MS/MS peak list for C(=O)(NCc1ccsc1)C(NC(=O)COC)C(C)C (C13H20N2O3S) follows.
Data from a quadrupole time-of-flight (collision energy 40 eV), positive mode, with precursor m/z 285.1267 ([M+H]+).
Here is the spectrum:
84.080 67
97.011 100
100.009 4
144.097 3
144.103 23
